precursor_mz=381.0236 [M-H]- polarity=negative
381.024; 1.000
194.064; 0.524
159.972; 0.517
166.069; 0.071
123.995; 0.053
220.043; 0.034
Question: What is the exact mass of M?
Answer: 382.0310
Question: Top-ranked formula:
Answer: C17H16Cl2N2O2S
Question: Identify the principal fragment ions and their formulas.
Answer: 220.043 C11H10NO2S-, 194.064 C10H12NOS-, 166.069 C9H12NS-, 159.972 C6H4Cl2N-, 123.995 C6H3ClN-
Question: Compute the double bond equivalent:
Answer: 10
Question: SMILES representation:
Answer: O=C(Nc1ccc(Cl)cc1Cl)C1CCCCN1C(=O)c1ccsc1
Question: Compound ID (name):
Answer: N-(2,4-dichlorophenyl)-1-(thiophene-3-carbonyl)piperidine-2-carboxamide
Question: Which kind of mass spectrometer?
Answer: Bruker timsTOF Pro 2
Question: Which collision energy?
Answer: 20/40/60 eV combined
Question: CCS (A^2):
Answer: 197.1
